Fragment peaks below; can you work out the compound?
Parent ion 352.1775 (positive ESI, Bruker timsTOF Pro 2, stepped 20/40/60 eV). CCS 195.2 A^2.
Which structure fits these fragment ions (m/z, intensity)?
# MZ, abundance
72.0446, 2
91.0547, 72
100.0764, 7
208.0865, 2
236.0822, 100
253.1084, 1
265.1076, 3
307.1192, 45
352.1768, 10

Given [M+H]+, one obtains M = 352.1775 - 1.0073 = 351.1702 Da.
There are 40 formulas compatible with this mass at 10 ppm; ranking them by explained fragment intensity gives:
C19H21N5O2 +2.0 ppm, 100%
C11H25N7O4S +3.8 ppm, 100%
C11H23ClFN9O +1.2 ppm, 99%
C10H23FN9O2P +1.7 ppm, 99%
C17H20F3N5 +9.0 ppm, 96%
Rather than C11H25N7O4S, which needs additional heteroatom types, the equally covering C19H21N5O2 is selected (+2.0 ppm, RDBE 12).
Peak-by-peak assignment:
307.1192 C17H15N4O2+, loss of dimethylamine or ethylamine (C2H7N)
236.0822 C14H10N3O+, loss of C5H12N2O
100.0764 C5H10NO+, loss of C14H12N4O
91.0547 C7H7+, loss of C12H15N5O2; benzyl/tropylium
Annotated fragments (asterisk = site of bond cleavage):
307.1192 *C(=O)CCNC(=O)c1cnc2c(cnn2Cc2ccccc2)c1
236.0822 *C(=O)c1cnc2c(cnn2Cc2ccccc2)c1
100.0764 *CCC(=O)N(C)C
91.0547 *Cc1ccccc1
Candidate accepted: CN(C)C(=O)CCNC(=O)c1cnc2c(cnn2Cc2ccccc2)c1, C19H21N5O2.
